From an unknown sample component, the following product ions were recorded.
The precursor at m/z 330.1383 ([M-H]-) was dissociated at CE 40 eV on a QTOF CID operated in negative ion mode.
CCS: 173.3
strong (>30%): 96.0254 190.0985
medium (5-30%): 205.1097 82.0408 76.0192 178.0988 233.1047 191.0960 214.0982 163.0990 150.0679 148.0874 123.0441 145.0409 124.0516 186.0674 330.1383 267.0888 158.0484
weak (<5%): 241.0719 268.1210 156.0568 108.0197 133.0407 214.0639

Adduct [M-H]- -> M = 330.1383 + 1.0073 = 331.1456 Da
Considering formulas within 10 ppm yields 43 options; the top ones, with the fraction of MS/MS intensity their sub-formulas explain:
C16H21N5OS -3.3 ppm, 94%
C16H18FN5O2 +3.4 ppm, 100%
C11H19ClFN9 +6.0 ppm, 97%
C13H22FN5O2S -6.8 ppm, 94%
Fragment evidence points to C16H18FN5O2; deviation +3.4 ppm, 10 rings plus double bonds.
Subformula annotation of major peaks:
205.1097 C10H13N4O-, loss of C6H4FNO
190.0985 C10H12N3O-, loss of C6H5FN2O
96.0254 C5H3FN-, loss of C11H14N4O2
82.0408 C3H4N3-, loss of C13H13FN2O2
76.0192 C5H2N-, loss of C11H15FN4O2
What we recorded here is N-{3-[1-(3-fluoropyridine-4-carbonyl)piperidin-3-yl]-1H-pyrazol-4-yl}acetamide, with formula C16H18FN5O2 and SMILES O=C(C)Nc1c[nH]nc1C1CCCN(C(=O)c2ccncc2F)C1.
